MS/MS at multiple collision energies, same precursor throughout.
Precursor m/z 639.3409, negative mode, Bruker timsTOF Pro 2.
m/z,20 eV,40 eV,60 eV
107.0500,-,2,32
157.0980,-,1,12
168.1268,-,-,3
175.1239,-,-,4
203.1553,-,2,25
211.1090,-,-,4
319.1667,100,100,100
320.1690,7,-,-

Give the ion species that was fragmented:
[2M-H]-
Base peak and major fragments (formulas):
319.1667 C17H23N2O4-; 203.1553 C13H19N2-; 157.0980 C7H13N2O2-; 107.0500 C7H7O-
Which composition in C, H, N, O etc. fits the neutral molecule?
C17H24N2O4
Deduced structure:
Cc1ccccc1OC(C)C(=O)N1CCN(C(C)C(=O)O)CC1
Structure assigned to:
2-{4-[2-(2-methylphenoxy)propanoyl]piperazin-1-yl}propanoic acid
